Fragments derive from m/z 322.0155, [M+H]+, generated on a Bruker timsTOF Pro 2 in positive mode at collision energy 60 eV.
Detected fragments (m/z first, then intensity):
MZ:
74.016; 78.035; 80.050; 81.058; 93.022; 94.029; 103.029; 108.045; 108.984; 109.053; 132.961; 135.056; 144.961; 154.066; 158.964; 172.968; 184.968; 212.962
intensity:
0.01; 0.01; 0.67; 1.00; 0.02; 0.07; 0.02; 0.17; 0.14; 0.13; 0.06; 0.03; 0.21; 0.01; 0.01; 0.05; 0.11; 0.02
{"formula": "C14H9Cl2N3O2", "smiles": "n1c(-c2ccc(Cl)c(Cl)c2)noc1-c1cccc(=O)n1C", "name": "6-[3-(3,4-dichlorophenyl)-1,2,4-oxadiazol-5-yl]-1-methyl-1,2-dihydropyridin-2-one"}
